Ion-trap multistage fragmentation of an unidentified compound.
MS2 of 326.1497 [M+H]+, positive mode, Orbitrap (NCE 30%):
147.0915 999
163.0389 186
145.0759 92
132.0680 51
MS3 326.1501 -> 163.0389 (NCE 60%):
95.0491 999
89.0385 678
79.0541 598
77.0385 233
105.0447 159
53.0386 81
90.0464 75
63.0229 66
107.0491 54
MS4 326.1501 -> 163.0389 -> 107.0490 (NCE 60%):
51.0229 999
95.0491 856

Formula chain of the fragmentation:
C18H20N3O3+ -(C9H13N3)-> C9H7O3+ -(C2O2)-> C7H7O+
1. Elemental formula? C18H19N3O3
2. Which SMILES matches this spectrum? Cc1ccnc(C(NC(=O)c2ccc(CC(=O)O)cc2)C2CC2)n1
